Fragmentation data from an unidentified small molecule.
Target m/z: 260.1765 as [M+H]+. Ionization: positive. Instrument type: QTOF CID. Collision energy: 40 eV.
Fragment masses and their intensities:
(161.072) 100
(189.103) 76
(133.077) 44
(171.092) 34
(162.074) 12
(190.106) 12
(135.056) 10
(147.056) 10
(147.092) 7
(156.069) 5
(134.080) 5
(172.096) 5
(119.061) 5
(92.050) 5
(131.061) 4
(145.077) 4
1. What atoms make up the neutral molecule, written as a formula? C15H21N3O
2. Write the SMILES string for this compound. CC1CN(C(=O)c2cccnc2N2CCCCC2)C1
